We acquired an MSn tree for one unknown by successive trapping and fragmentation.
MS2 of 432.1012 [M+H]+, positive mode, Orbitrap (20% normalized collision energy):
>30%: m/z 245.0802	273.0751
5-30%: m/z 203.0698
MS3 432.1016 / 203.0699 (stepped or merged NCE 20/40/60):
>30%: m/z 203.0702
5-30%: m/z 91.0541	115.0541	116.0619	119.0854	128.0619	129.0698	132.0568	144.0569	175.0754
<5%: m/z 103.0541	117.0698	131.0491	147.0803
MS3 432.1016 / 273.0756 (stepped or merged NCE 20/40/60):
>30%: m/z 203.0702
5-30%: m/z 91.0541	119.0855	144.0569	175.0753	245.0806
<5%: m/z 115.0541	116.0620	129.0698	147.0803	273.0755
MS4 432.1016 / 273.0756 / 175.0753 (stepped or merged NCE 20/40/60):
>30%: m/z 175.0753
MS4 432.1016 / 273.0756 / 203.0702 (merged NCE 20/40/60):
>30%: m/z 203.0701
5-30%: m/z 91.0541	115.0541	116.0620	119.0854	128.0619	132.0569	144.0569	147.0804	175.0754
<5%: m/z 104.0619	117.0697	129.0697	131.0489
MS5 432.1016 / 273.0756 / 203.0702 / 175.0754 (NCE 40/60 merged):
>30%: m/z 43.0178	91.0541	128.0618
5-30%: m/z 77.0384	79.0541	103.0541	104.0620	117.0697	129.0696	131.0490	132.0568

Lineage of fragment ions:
C22H20ClFNO5+, minus C10H9ClFNO2 gives C12H11O3+
C22H20ClFNO5+, minus C7H7ClFN gives C15H13O5+, minus C4H2O3 gives C11H11O2+
C22H20ClFNO5+, minus C7H7ClFN gives C15H13O5+, minus C3H2O2 gives C12H11O3+, minus CO gives C11H11O2+
Question: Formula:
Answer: C22H19ClFNO5
Question: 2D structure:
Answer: CC(=O)Oc1cc(C)cc2oc(=O)c(CC(=O)NCc3c(F)cccc3Cl)c(C)c12
